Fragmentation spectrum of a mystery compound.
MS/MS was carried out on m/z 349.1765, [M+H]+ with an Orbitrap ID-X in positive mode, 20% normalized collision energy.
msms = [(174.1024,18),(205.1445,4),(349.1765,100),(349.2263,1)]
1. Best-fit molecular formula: C19H20N6O
2. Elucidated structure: CN(C(=O)c1n[nH]c2ccccc12)C1CN(c2cc3c(nn2)CCC3)C1
